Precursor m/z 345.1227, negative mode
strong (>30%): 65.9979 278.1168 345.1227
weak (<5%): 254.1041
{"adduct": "[M-H]-", "formula": "C16H19ClN6O", "fragments": "278.1168 C13H17ClN5-, 65.9979 C3NO-", "smiles": "CC1CCN(C(=O)CC#N)CC1N(C)c1nc(Cl)nc2[nH]ccc12", "instrument": "Orbitrap ID-X", "collision_energy": "NCE 20%"}
